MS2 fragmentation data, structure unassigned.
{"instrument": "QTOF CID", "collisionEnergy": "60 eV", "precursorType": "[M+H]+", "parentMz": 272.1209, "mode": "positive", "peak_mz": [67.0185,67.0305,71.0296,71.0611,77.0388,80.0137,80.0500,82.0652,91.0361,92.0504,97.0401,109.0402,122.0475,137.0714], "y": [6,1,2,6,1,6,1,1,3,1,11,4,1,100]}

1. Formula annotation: C12H15F2N3O2
2. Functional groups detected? amide, pyrazole
3. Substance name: (1S,2S)-2-(difluoromethyl)-N-({5H,6H,7H-pyrazolo[3,2-b][1,3]oxazin-2-yl}methyl)cyclopropane-1-carboxamide
4. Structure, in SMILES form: O=C(NCc1cc2n(n1)CCCO2)C1CC1C(F)F
